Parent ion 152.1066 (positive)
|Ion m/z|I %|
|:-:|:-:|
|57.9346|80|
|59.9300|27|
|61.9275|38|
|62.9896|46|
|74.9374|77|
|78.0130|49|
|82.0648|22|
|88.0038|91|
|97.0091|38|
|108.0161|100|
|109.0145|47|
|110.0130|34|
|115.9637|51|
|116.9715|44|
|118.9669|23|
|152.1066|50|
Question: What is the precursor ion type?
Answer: [M+H-H2O]+
Question: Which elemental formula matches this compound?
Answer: C9H15NO2
Question: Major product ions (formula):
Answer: 82.0648 C5H8N+
Question: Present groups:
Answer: carboxylic acid; secondary amine; pyrrolidine
Question: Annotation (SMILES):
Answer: C12CC(C(=O)O)CCC1CCN2
Question: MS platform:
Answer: Orbitrap ID-X, MSn scans merged into one pseudo-MS2
Question: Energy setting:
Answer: merged NCE 20/40/45/60
